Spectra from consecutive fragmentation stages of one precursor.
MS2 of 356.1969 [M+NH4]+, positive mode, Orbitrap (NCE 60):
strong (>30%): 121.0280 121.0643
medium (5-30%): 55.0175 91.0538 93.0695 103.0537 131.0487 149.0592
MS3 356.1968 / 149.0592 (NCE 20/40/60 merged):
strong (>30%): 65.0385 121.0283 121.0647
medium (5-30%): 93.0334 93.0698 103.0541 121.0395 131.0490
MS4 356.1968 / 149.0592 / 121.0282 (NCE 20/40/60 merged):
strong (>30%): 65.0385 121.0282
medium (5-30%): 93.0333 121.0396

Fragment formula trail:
C20H26N3O3+, minus C11H17N3O gives C9H9O2+, minus C2H4 gives C7H5O2+
- Assigned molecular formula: C20H22N2O3
- Enter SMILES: c1(C(=O)Nc2ccc(C)c(N3CCCC3=O)c2)ccccc1OCC
